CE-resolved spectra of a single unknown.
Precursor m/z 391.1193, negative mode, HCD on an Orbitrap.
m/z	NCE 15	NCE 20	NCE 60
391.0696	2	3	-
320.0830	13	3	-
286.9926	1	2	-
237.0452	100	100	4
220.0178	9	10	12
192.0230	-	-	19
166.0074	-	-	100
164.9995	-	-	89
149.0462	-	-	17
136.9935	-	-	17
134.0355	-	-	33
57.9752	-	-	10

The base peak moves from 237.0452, C9H9N4O2S-, at the lowest energy to 166.0074, C6H4N3OS-, at the highest.
1. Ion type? [M-H]-
2. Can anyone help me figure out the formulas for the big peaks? 320.0830 C13H14N5O3S-, 237.0452 C9H9N4O2S-, 220.0178 C9H6N3O2S-, 192.0230 C8H6N3OS-, 166.0074 C6H4N3OS-, 134.0355 C6H4N3O-
3. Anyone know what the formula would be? C16H20N6O4S
4. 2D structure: CC(Sc1nnc(-c2ccco2)n1CCC(N)=O)C(=O)NC(=O)NC1CC1
